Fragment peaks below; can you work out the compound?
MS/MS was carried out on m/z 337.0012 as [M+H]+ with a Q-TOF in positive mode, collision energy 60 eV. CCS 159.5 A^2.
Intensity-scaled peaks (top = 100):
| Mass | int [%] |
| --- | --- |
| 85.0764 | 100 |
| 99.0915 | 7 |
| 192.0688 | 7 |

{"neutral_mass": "335.9943", "precursor_ion": "C11H15BrFN2O2S+", "fragments": "99.0915 C5H11N2+; 85.0764 C4H9N2+", "formula": "C11H14BrFN2O2S", "rdbe": "5", "groups": "secondary amine; sulfonamide; benzene ring; piperazine; aryl fluoride; aryl bromide", "smiles": "CC1CN(S(=O)(=O)c2ccc(F)cc2Br)CCN1"}
